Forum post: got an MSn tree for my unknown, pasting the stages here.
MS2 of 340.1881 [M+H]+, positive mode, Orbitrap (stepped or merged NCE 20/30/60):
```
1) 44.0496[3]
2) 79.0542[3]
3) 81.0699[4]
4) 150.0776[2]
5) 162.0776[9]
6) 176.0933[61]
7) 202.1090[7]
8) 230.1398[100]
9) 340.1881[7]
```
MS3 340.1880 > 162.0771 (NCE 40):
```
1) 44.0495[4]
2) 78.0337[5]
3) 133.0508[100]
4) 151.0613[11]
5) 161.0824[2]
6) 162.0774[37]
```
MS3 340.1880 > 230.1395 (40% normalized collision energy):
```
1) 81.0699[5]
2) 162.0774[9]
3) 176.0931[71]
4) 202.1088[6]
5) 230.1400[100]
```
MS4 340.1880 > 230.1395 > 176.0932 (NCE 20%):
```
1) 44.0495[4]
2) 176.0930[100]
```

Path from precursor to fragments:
C17H22N7O+ -(C10H14N2O)-> C7H8N5+
C17H22N7O+ -(C5H6N2O)-> C12H16N5+ -(C4H6)-> C8H10N5+
formula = C17H21N7O
smiles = Cc1cnc(OCC2CCCN(c3ncnc4c3cnn4C)C2)nc1
